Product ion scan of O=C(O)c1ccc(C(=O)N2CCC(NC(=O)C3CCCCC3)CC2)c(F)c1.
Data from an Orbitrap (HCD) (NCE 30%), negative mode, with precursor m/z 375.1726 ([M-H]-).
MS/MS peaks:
strong (>30%): 311.1776
medium (5-30%): 121.0296 [C7H5O2-] 126.0925 [C7H12NO-] 184.0771 [C12H10NO-] 230.1190 283.1461 331.1839 [C19H24FN2O2-] 375.1737 [C20H24FN2O4-]
